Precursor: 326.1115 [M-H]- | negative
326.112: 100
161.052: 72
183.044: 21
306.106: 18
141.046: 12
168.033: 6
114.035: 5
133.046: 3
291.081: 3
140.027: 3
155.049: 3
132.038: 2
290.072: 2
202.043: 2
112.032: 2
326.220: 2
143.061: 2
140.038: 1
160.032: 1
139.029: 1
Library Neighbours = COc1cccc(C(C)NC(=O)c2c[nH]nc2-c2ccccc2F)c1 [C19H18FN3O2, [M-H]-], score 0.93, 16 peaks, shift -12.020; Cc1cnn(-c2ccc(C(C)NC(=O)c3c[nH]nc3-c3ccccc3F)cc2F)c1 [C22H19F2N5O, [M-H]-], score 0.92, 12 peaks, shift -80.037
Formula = C18H15F2N3O
Precursor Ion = C18H14F2N3O-
Fragments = 306.106 C18H13FN3O-; 291.081 C17H10FN3O-; 183.044 C10H5N3O-; 168.033 C10H4N2O-; 161.052 C9H6FN2-; 141.046 C9H5N2-
Rdbe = 12
Smiles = c1cc(F)cc(C(C)NC(=O)c2c[nH]nc2-c2ccccc2F)c1
Instrument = Bruker timsTOF Pro 2
Collision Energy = 20/40/60 eV combined
Ccs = 177.2
